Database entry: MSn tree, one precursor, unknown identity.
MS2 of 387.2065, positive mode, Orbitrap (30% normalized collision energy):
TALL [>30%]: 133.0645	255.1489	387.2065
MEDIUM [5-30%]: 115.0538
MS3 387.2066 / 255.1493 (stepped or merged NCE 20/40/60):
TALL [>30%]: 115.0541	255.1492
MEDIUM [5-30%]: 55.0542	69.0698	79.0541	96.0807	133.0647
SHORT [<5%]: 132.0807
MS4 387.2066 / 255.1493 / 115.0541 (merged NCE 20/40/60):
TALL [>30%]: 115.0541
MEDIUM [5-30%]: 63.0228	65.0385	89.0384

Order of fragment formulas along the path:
C25H27N2O2+, minus C9H8O gives C16H19N2O+, minus C7H12N2O gives C9H7+
So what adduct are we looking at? [M+H]+
Molecular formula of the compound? C25H26N2O2
Top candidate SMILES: CCC(CC)(C1=NC2c3ccccc3CC2O1)C1=NC2c3ccccc3CC2O1
